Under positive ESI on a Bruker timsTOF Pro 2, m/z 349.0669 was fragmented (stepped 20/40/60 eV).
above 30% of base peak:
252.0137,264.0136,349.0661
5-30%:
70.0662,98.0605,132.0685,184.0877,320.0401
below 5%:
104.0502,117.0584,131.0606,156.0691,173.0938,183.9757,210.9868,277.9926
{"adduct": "[M+H]+", "fragments": "264.0136 C11H11BrN3+; 252.0137 C10H11BrN3+; 98.0605 C5H8NO+", "formula": "C15H17BrN4O", "smiles": "Cc1cc(NC(=O)C2CCNC2)n(-c2cccc(Br)c2)n1"}
